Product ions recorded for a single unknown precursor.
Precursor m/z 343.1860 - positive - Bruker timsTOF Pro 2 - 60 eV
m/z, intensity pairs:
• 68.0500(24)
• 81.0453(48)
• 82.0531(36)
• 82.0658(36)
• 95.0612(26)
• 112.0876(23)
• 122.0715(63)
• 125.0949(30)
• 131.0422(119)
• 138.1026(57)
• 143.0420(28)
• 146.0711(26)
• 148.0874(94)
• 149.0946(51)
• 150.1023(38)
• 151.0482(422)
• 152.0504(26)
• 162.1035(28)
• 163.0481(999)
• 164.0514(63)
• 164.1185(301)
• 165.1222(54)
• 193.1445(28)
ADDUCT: [M+H]+
FORMULA: C15H21F3N6
SMILES: CC(C)c1nc2n(n1)CC(NCc1nccn1CC(F)(F)F)CC2
